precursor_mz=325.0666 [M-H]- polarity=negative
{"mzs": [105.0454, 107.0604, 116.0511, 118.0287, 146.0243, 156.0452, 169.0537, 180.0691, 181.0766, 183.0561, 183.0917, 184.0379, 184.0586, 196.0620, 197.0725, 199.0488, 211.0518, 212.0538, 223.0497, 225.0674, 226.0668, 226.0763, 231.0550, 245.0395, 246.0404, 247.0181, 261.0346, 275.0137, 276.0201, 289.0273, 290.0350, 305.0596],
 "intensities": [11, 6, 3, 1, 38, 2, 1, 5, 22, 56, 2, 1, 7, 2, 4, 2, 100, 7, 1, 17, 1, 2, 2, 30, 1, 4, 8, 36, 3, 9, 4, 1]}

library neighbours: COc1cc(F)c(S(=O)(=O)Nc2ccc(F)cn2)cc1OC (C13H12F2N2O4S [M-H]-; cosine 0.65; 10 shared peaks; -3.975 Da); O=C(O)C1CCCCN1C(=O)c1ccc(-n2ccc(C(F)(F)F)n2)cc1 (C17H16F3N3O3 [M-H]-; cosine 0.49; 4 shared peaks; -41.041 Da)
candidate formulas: C14H15FN2O4S (+0.7 ppm), C13H13F2N4O2P (-1.7 ppm), C7H10ClF3N10 (+2.5 ppm), C15H8F2N6O (+3.4 ppm), C8H15ClF4N4O3 (-9.2 ppm); 85 CHNOPSFCl formulas within 10 ppm
formula: C14H15FN2O4S
smiles: COc1cc(F)c(S(=O)(=O)Nc2cc(C)ccn2)cc1OC
instrument: Bruker timsTOF Pro 2
collision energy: 40 eV
ccs: 173.6
